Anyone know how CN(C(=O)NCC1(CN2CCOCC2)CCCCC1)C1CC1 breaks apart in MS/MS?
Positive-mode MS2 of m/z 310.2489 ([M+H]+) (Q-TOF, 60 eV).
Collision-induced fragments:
(67.055 | 13) "C5H7+",(70.066 | 15) "C4H8N+",(72.081 | 25) "C4H10N+",(79.055 | 29) "C6H7+",(81.071 | 58) "C6H9+",(88.076 | 100) "C4H10NO+",(91.055 | 13) "C7H7+",(95.086 | 25) "C7H11+",(98.061 | 95) "C5H8NO+",(100.076 | 79) "C5H10NO+",
(105.069 | 6) "C8H9+",(107.085 | 15) "C8H11+",(109.101 | 46) "C8H13+",(195.150 | 6) "C11H19N2O+",(196.169 | 9) "C12H22NO+",(239.176 | 22) "C13H23N2O2+"
